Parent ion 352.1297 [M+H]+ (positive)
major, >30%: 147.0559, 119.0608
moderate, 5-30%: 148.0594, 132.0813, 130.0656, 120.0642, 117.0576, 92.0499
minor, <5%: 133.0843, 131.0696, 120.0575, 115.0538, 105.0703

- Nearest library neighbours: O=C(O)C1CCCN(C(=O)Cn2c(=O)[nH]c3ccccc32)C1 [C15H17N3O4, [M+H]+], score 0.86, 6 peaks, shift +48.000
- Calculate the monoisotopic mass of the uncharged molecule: 351.1219
- Formula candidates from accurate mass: C19H17N3O4 (+1.5 ppm), C16H24ClF2NOS (-3.1 ppm), C9H23F2N5O3S2 (+3.9 ppm), C10H20F3N3O7 (-8.3 ppm); 77 CHNOPSFCl formulas within 10 ppm
- Formula: C19H17N3O4
- Predicted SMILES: O=C(O)C1Cc2ccccc2CN1C(=O)Cn1c(=O)[nH]c2ccccc21
- Instrument: Bruker timsTOF Pro 2
- Collision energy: 60 eV
- CCS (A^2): 181.1
